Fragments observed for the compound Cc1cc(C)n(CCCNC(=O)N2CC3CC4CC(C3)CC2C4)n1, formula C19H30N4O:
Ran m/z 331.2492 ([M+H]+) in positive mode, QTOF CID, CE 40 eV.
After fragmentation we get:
peak_mz  Rel. Int. [%]  label
79.0546  2  C6H7+
93.0699  4  C7H9+
107.0860  3  C8H11+
109.0764  4  C6H9N2+
135.1170  23  C10H15+
137.1076  29  C8H13N2+
150.1279  5  C10H16N+
152.1439  29  C10H18N+
178.1230  16  C11H16NO+
180.1136  100  C9H14N3O+
235.1810  22  C14H23N2O+
CCS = 186.1
